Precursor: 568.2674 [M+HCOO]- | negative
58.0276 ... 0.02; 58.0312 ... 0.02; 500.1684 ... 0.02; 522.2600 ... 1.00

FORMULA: C30H33N7O2
FRAGMENTS: 522.2600 C30H32N7O2-
SMILES: C=CC(=O)N1CCCC(n2nc(-c3cccc(C(=O)Nc4ccc(C(C)C)c(C)c4)c3)c3c(N)ncnc32)C1
NAME: Discontinued See A191400
INSTRUMENT: Orbitrap ID-X
COLLISION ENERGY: 20% (normalized)
